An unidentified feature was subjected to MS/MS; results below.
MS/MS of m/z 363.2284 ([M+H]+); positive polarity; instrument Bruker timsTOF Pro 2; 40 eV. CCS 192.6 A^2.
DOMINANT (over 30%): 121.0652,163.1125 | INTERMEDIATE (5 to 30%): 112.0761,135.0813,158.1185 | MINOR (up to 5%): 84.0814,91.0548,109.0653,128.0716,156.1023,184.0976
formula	C20H30N2O4
smiles	CCOC(=O)C1CCN(C(=O)NC(c2ccc(OC)cc2)C(C)C)CC1
